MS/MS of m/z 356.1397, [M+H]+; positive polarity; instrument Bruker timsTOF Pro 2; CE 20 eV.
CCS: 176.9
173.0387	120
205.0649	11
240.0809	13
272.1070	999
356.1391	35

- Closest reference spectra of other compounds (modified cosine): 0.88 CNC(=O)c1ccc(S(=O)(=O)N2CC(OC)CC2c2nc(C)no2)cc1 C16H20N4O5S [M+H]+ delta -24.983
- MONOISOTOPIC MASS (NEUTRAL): 355.1314
- What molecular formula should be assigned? C14H21N5O4S
- The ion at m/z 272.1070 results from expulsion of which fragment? C3H4N2O
- Write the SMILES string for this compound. COC1CC(c2nc(C)no2)N(S(=O)(=O)c2cnn(C(C)C)c2)C1
- What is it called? 5-[(2R,4S)-4-methoxy-1-{[1-(propan-2-yl)-1H-pyrazol-4-yl]sulfonyl}pyrrolidin-2-yl]-3-methyl-1,2,4-oxadiazole
